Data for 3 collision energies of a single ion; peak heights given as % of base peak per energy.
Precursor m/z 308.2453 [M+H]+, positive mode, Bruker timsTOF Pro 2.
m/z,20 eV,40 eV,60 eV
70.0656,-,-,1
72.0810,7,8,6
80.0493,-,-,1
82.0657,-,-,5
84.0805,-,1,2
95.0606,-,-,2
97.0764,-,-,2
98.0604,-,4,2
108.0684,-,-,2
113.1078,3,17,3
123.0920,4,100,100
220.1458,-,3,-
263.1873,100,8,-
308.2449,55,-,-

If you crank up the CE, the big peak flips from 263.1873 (C14H23N4O+) to 123.0920 (C7H11N2+).
Fragments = 263.1873 C14H23N4O+, 123.0920 C7H11N2+, 113.1078 C6H13N2+
Formula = C16H29N5O
Smiles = Cc1n[nH]c(C)c1C(C)C(=O)N1CCN(CCN(C)C)CC1
